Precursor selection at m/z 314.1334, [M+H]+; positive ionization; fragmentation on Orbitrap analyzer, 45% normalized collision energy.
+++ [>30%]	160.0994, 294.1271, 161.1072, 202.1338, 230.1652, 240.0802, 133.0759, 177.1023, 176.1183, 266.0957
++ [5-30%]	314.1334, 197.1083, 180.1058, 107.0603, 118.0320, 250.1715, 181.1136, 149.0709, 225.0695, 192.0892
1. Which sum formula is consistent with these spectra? C14H20FN3O2S
2. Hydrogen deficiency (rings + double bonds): 6
3. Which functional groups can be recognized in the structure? sulfonamide, pyridine, piperidine, pyrrolidine
4. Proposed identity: 2-(3-fluoropiperidin-1-yl)-4-(pyrrolidine-1-sulfonyl)pyridine
5. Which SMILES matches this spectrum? O=S(=O)(c1ccnc(N2CCCC(F)C2)c1)N1CCCC1
